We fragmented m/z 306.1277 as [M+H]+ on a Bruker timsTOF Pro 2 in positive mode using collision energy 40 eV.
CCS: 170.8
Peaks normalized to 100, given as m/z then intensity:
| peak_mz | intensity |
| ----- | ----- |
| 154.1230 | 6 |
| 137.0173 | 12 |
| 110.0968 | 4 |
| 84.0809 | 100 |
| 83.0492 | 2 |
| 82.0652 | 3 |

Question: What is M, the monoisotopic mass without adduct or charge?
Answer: 305.1198
Question: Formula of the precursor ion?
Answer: C15H20N3O2S+
Question: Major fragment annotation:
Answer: 154.1230 C9H16NO+; 137.0173 C6H5N2S+; 84.0809 C5H10N+
Question: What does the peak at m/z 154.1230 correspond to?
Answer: C9H16NO+
Question: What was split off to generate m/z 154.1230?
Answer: C6H4N2OS
Question: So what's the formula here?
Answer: C15H19N3O2S
Question: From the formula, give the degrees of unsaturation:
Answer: 8
Question: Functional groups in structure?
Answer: tertiary amine; thiophene
Question: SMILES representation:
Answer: c1cc(-c2noc(CN(CC3CCOC3)C3CC3)n2)cs1
